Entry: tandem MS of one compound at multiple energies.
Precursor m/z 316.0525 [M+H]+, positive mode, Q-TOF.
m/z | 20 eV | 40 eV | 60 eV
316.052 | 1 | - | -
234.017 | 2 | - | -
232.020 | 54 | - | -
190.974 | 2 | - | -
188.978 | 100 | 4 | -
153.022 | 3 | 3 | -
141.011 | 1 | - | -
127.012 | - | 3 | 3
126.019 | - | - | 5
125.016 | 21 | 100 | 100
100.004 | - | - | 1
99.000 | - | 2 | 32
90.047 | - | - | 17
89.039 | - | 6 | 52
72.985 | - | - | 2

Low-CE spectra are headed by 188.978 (C7H6ClO2S+); high-CE spectra are headed by 125.016 (C7H6Cl+).
FRAGMENTS	232.020 C9H11ClNO2S+; 188.978 C7H6ClO2S+; 125.016 C7H6Cl+; 90.047 C7H6+; 89.039 C7H5+
FORMULA	C12H14ClN3O3S
SMILES	Cc1nc(CN(C)S(=O)(=O)c2ccc(Cl)cc2C)no1
